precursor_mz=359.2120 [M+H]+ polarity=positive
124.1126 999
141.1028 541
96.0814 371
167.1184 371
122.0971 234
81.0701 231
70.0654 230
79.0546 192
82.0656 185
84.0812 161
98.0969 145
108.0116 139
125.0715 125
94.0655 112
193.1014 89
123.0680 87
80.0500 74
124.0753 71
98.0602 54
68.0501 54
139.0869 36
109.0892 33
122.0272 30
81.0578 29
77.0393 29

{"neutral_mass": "358.2039", "formula": "C16H30N4O3S", "fragments": "167.1184 C9H15N2O+, 141.1028 C7H13N2O+, 124.1126 C8H14N+, 122.0971 C8H12N+, 96.0814 C6H10N+", "groups": "tertiary amine, sulfonamide, urea, piperidine", "smiles": "CS(=O)(=O)NCC1CCCN(C(=O)NC2CCN(C3CC3)CC2)C1", "instrument": "Bruker timsTOF Pro 2", "collision_energy": "60 eV", "ccs": "182.0"}
